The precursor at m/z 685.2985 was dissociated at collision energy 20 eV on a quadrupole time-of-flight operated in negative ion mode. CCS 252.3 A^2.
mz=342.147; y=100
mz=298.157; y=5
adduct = [2M-H]-
neutral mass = 343.1532
formula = C18H21N3O4
fragments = 342.147 C18H20N3O4-; 298.157 C17H20N3O2-
smiles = O=C(CC1CCCCO1)NCc1cccc(-n2ccc(C(=O)O)n2)c1
